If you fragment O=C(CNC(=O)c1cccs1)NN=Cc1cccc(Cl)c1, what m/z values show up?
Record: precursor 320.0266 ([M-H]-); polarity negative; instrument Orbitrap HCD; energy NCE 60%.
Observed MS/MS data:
**>30%** 41.9980 [CNO-],82.9954 [C4H3S-],99.0193 [C3H3N2O2-]
**5-30%** 80.9797 [C4HS-],116.9563,117.0452 [C7H5N2-],122.0061 [C6H4NS-],153.0216 [C7H6ClN2-]
